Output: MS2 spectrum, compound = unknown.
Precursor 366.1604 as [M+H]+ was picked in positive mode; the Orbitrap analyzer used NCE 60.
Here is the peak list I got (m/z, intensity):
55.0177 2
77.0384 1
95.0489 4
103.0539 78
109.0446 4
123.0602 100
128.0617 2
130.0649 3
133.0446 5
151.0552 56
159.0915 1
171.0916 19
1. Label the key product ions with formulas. 171.0916 C11H11N2+; 151.0552 C9H8FO+; 133.0446 C9H6F+; 123.0602 C8H8F+; 103.0539 C8H7+
2. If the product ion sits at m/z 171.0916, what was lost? C10H10FNO2
3. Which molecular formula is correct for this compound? C21H20FN3O2
4. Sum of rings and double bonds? 13
5. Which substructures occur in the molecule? amide, benzene ring, pyrazole, aryl fluoride
6. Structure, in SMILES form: Cc1nn(CC(=O)NC2CCOc3ccc(F)cc32)cc1-c1ccccc1
